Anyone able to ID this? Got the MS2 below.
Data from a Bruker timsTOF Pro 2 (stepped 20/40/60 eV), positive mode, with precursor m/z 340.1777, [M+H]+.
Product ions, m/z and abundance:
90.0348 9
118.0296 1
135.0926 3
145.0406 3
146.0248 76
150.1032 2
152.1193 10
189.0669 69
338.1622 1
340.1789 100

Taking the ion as [M+H]+, the neutral mass is 340.1777 - 1.0073 = 339.1704 Da.
33 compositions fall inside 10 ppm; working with C18H21N5O2 (+2.6 ppm; RDBE 11).
Annotated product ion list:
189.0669 C10H9N2O2+, loss of C8H13N3
152.1193 C8H14N3+, loss of C10H8N2O2
145.0406 C8H5N2O+, loss of C10H17N3O
90.0348 C6H4N+, loss of C12H18N4O2
Matched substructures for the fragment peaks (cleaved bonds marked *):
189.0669 *c1nc2ccccc2c(=O)n1CCO
152.1193 *N1CCC(c2ncc[nH]2)CC1
145.0406 *c1nc2ccccc2c(=O)n1*
Our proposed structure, O=c1c2ccccc2nc(N2CCC(c3ncc[nH]3)CC2)n1CCO, matches the formula C18H21N5O2.
